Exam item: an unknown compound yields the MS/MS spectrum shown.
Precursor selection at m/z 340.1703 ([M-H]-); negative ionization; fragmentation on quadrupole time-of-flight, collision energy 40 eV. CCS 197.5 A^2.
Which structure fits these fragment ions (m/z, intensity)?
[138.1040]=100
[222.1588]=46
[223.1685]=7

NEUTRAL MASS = 341.1773
FORMULA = C16H27N3O3S
RDBE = 5
SMILES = CC(C)CC(=O)Nc1cc(C(C)(C)C)nn1C1CCS(=O)(=O)C1
